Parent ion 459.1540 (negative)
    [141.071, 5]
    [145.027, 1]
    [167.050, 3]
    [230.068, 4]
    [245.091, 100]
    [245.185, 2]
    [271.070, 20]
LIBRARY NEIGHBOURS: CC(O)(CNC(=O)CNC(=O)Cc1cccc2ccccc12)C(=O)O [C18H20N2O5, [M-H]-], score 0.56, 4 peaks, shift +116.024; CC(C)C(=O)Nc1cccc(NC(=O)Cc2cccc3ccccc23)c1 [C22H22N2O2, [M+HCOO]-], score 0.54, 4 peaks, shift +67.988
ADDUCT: [M+HCOO]-
NEUTRAL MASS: 414.1555
FORMULA: C23H21F3N2O2
FRAGMENTS: 271.070 C12H10F3N2O2-, 245.091 C11H12F3N2O-, 141.071 C11H9-
SMILES: O=C(Cc1cccc2ccccc12)NCC(=O)NC(C)c1cccc(C(F)(F)F)c1
INSTRUMENT: Bruker timsTOF Pro 2
COLLISION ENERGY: 40 eV
CCS: 204.3
